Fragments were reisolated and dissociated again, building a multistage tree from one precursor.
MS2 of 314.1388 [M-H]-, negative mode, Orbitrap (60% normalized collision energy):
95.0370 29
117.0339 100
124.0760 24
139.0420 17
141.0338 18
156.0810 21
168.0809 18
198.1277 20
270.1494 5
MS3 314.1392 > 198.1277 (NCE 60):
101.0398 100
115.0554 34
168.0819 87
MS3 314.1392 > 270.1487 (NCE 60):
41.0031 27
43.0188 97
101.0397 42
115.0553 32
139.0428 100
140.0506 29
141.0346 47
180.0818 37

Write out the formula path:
C18H20NO4- -(C4H4O4)-> C14H16N-
C18H20NO4- -(CO2)-> C17H20NO2-
formula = C18H21NO4
smiles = CCCn1c(C)c(C(=O)OCC)c(O)c(-c2ccccc2)c1=O
